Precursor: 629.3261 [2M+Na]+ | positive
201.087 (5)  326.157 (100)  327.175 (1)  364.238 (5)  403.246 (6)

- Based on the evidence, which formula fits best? C15H21N5O2
- Instrument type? Bruker timsTOF Pro 2
- Which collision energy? 20 eV
- CCS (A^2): 242.2
